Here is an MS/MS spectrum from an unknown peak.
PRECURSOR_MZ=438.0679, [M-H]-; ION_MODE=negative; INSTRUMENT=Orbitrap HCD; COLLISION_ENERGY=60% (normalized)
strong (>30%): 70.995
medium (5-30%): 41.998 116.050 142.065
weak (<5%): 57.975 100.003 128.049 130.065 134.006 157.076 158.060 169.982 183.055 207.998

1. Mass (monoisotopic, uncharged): 439.0757
2. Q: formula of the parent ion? C22H17ClN3O3S-
3. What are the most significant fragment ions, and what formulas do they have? 130.065 C9H8N-; 116.050 C8H6N-; 41.998 CNO-
4. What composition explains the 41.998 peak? CNO-
5. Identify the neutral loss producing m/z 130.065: C13H9ClN2O3S
6. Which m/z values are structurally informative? 41.998 = cyanate
7. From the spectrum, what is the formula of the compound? C22H18ClN3O3S
8. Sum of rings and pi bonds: 15
9. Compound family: Carboxylic acids and derivatives / Amino acids, peptides, and analogues
10. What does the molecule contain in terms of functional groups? carboxylic acid; amide; benzene ring; indole; thiazole; aryl chloride
11. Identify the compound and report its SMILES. Cc1nc(-c2ccccc2Cl)sc1C(=O)NC(Cc1c[nH]c2ccccc12)C(=O)O
